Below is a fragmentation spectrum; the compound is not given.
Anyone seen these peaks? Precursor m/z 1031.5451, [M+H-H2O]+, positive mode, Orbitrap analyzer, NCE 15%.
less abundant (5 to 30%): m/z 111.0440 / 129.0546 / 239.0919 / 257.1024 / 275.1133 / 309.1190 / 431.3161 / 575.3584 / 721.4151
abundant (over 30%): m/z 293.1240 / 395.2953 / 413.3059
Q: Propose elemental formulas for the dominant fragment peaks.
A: 575.3584 C33H51O8+, 309.1190 C12H21O9+, 293.1240 C12H21O8+, 129.0546 C6H9O3+, 111.0440 C6H7O2+
Q: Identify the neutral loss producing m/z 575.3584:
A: C18H32O13
Q: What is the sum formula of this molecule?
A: C51H84O22
Q: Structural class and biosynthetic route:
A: Terpenoids; Steroids
Q: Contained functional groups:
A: alcohol; methoxy; glycoside; steroid-type tetracycle
Q: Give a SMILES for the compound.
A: COC1(CCC(C)COC2OC(CO)C(O)C(O)C2O)OC2CC3C4CC=C5CC(OC6OC(CO)C(OC7OC(CO)C(O)C7O)C(OC7OC(C)C(O)C(O)C7O)C6O)CCC5(C)C4CCC3(C)C2C1C
Q: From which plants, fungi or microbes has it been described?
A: Paris polyphylla
